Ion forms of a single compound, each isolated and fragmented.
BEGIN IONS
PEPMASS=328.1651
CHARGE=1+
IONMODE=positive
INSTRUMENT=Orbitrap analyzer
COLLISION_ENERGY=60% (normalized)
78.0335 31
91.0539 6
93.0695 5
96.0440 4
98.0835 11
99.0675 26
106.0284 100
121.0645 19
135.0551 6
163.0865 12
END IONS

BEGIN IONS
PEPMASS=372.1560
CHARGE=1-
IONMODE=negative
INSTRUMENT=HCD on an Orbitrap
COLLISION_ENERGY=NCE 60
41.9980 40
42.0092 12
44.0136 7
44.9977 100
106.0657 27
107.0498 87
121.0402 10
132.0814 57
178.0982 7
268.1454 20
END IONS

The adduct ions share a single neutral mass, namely 327.1578 from 328.1651 as [M+H]+, 327.1578 from 372.1560 as [M+HCOO]-.
{"formula": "C18H21N3O3", "fragments": "from the [M+HCOO]- precursor, 268.1454 C16H18N3O-, 132.0814 C9H10N-, 107.0498 C7H7O-, 106.0657 C7H8N-, 41.9980 CNO-", "smiles": "c1cncc(C(=O)NCCCNC(=O)COc2ccc(C)cc2)c1", "name": "N-[3-(2-p-Tolyloxy-acetylamino)-propyl]-nicotinamide"}
